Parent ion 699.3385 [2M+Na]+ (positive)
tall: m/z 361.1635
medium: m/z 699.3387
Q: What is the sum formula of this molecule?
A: C19H22N4O2
Q: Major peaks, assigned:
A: 361.1635 C19H22N4NaO2+
Q: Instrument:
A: Bruker timsTOF Pro 2
Q: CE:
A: 20 eV
Q: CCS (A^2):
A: 270.6
